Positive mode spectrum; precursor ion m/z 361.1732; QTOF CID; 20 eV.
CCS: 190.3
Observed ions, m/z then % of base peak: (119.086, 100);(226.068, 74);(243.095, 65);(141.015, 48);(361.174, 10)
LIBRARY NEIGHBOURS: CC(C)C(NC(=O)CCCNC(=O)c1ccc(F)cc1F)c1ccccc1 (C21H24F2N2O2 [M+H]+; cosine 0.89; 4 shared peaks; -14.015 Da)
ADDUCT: [M+H]+
FORMULA: C20H22F2N2O2
FRAGMENTS: 243.095 C11H13F2N2O2+, 226.068 C11H10F2NO2+, 141.015 C7H3F2O+
SMILES: Cc1ccccc1C(C)NC(=O)CCCNC(=O)c1ccc(F)cc1F
